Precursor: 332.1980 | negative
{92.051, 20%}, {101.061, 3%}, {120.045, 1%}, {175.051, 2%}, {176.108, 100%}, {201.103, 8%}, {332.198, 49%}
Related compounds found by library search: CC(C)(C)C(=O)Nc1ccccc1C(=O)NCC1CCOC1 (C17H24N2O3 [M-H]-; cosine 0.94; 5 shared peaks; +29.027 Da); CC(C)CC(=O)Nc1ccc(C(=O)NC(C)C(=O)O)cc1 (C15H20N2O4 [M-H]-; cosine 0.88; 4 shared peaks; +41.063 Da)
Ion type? [M-H]-
What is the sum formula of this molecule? C18H27N3O3
Annotate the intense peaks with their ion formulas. 201.103 C12H13N2O-, 176.108 C11H14NO-, 92.051 C6H6N-
Groups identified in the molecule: amide; tertiary amine; benzene ring; morpholine
What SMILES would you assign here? CC(C)(C)C(=O)Nc1ccccc1C(=O)NCCN1CCOCC1
Putative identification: 2-[(2,2-dimethylpropanoyl)amino]-N-[2-(4-morpholinyl)ethyl]benzamide
MS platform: Orbitrap ID-X, MSn scans merged into one pseudo-MS2
CE: NCE 20/40/60 merged
